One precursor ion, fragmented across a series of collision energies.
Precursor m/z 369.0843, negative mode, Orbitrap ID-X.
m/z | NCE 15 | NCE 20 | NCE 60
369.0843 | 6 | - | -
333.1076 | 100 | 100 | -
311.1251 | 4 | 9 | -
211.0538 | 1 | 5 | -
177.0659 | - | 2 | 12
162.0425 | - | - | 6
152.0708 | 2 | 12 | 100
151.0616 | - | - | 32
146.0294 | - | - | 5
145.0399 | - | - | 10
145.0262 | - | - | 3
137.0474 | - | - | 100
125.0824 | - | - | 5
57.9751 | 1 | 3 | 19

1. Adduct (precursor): [M+Cl]-
2. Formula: C17H19FN2O2S
3. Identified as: 1-(3,5-dimethoxyphenyl)-3-[2-(4-fluorophenyl)ethyl]thiourea
4. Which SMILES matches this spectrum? COc1cc(NC(=S)NCCc2ccc(F)cc2)cc(OC)c1
